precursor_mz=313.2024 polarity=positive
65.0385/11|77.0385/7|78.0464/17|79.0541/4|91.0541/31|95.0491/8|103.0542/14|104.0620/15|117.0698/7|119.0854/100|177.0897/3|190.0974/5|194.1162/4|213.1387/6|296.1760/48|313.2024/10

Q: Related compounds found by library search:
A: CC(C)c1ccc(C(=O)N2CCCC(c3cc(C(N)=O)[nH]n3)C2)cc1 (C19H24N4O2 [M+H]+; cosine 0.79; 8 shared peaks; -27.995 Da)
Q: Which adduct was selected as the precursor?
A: [M+H]+
Q: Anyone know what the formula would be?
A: C18H24N4O
Q: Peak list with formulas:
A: 296.1760 C18H22N3O+, 119.0854 C9H11+, 104.0620 C8H8+, 91.0541 C7H7+, 78.0464 C6H6+
Q: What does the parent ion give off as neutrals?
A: H3N (ammonia) to 296.1760
Q: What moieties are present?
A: lactam, secondary amine, benzene ring, pyrazole
Q: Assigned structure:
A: CCc1cccc(CNC2CCC(=O)NC2c2cnn(C)c2)c1
Q: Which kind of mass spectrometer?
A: Orbitrap ID-X, MSn scans merged into one pseudo-MS2
Q: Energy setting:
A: merged NCE 15/20/30/40/60
